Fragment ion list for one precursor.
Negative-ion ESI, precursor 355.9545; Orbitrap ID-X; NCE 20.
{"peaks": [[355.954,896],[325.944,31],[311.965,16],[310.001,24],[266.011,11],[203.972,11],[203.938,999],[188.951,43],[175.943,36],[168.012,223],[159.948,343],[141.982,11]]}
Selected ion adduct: [M-H]-. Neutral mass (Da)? 356.9629. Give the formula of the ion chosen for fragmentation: C14H8Cl2NO4S-. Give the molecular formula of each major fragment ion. 325.944 C13H6Cl2NO3S-; 188.951 C7H3Cl2O2-; 168.012 C7H6NO2S-. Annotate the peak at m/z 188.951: C7H3Cl2O2-. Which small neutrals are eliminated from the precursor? CH2O (formaldehyde) to 325.944. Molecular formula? C14H9Cl2NO4S. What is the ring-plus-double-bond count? 10. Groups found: amide; sulfone; phenol; benzene ring; aryl chloride. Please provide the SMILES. O=C(c1cc(Cl)c(O)c(Cl)c1)N1CS(=O)(=O)c2ccccc21. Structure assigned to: Dotinurad.
